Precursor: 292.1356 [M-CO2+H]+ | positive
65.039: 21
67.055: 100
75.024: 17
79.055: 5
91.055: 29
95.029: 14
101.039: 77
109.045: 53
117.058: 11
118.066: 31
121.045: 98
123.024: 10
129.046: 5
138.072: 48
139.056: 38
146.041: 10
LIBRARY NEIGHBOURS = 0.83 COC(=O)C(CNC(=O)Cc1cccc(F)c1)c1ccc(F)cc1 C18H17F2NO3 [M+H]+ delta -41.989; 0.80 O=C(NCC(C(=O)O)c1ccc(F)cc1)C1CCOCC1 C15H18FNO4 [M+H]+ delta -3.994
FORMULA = C17H21NO4S
SMILES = O=S(=O)(NC1CCCC12CCOCC2)c1cccc2ccoc12
INSTRUMENT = Bruker timsTOF Pro 2
COLLISION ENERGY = 60 eV
CCS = 163.3
